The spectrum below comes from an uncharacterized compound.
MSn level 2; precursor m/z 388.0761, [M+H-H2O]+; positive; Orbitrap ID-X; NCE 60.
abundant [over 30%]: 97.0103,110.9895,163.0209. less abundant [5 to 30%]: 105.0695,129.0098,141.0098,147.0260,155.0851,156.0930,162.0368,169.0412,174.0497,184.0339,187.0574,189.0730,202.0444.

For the [M+H-H2O]+ case the neutral comes to 388.0761 + 17.0033 = 405.0794 Da.
Filtering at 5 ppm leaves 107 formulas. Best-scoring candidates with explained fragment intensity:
C15H21Cl2N5O2S +0.2 ppm, 100%
C14H15N9O2S2 +0.9 ppm, 100%
C20H20ClNO4S -1.9 ppm, 100%
Fragment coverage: C20H20ClNO4S equals C14H15N9O2S2. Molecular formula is C20H20ClNO4S (-1.9 ppm, RDBE 11).
Product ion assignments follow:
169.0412 C9H10ClO+, loss of C11H9NO2S
163.0209 C9H7OS+, loss of C11H12ClNO2
162.0368 C9H8NS+, loss of C11H11ClO3
147.0260 C9H7S+, loss of C11H12ClNO3
129.0098 C6H6ClO+, loss of C14H13NO2S
105.0695 C8H9+, loss of C12H10ClNO3S
Likely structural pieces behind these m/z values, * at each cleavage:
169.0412 *C(C)(C)Oc1ccc(Cl)cc1
163.0209 *C(*)c1ccc(-c2ccsc2)o1
129.0098 *Oc1ccc(Cl)cc1
The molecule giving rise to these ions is CC(C)(Oc1ccc(Cl)cc1)C(=O)NCC(O)c1ccc(-c2ccsc2)o1 (C20H20ClNO4S).
